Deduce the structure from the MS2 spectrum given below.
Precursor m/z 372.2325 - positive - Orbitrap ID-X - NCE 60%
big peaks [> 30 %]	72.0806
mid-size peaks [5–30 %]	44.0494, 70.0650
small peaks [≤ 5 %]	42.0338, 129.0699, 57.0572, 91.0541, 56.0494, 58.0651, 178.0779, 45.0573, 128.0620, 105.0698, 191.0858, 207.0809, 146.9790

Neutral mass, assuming [M+H]+: 372.2325 - 1.0073 = 371.2252 Da.
Of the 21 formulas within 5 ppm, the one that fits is C26H29NO (+0.8 ppm, RDBE 13).
Breaking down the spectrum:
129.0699 C10H9+, loss of C16H21NO
72.0806 C4H10N+, loss of C22H20O
70.0650 C4H8N+, loss of C22H22O
57.0572 C3H7N+, loss of C23H23O
44.0494 C2H6N+, loss of C24H24O
42.0338 C2H4N+, loss of C24H26O
Assign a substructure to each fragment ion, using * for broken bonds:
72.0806 *CCN(C)C
70.0650 *CCN(C)C
57.0572 *CN(C)C
Natural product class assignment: Shikimates and Phenylpropanoids > Flavonoids > Chalcones
Reported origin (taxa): Streptomyces nigra, Aspergillus sclerotiorum
Output: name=tamoxifen; formula=C26H29NO; smiles=CCC(=C(c1ccccc1)c1ccc(OCCN(C)C)cc1)c1ccccc1
